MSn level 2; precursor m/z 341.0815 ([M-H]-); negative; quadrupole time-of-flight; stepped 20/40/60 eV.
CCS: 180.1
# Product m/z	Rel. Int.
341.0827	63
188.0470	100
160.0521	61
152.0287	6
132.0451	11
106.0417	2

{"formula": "C17H15ClN4O2", "smiles": "Cc1[nH]c2ccnn2c(=O)c1CC(=O)N1CCc2ccc(Cl)cc21"}
